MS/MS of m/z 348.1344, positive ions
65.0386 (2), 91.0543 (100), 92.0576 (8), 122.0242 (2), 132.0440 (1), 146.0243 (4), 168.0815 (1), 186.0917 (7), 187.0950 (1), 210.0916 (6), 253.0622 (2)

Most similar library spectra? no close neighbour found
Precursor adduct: [M+H]+
Q: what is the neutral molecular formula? C20H17N3O3
Which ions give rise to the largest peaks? 186.0917 C12H12NO+; 146.0243 C8H4NO2+; 91.0543 C7H7+
Structure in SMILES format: NC(=O)c1ccccc1NC(=O)c1ccc(OCc2ccccc2)nc1
Exam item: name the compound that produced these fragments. 6-(benzyloxy)-N-(2-carbamoylphenyl)pyridine-3-carboxamide
MS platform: Bruker timsTOF Pro 2
Energy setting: 40 eV
CCS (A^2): 187.5
